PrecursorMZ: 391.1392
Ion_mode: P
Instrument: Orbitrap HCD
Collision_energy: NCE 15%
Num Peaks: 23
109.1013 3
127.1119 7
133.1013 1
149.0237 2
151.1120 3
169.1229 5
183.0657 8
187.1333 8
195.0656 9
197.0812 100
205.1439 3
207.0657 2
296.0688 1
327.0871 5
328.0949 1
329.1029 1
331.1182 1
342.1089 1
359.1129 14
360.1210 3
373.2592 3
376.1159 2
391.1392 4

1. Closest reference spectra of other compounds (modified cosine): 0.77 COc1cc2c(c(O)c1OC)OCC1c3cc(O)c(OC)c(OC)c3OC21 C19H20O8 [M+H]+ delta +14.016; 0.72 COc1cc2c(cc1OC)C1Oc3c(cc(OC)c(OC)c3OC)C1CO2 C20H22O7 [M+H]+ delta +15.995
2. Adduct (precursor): [M+H]+
3. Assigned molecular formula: C20H22O8
4. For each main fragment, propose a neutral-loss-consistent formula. 359.1129 C19H19O7+; 197.0812 C10H13O4+; 195.0656 C10H11O4+
5. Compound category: Isoflavonoids / Isoflavanquinones
6. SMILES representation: c1(OC)c(OC)cc2c(c1OC)OCC(C1=CC(=O)C(OC)=C(OC)C1=O)C2
7. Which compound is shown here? Abruquinone b
8. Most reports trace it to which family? Fabaceae
